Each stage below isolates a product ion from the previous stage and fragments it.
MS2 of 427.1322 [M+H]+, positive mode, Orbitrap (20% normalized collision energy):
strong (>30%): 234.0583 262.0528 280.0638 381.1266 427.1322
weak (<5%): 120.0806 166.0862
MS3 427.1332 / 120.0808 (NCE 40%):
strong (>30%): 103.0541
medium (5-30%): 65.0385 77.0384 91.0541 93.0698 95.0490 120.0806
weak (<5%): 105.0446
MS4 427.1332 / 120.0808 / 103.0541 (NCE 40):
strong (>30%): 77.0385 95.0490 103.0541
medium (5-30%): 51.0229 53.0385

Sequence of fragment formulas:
C22H23N2O5S+, minus C14H13NO5S gives C8H10N+, minus H3N gives C8H7+
1. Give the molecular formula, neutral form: C22H22N2O5S
2. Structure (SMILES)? COc1cccc(-c2nc(CC(=O)NC(Cc3ccccc3)C(=O)O)cs2)c1OC
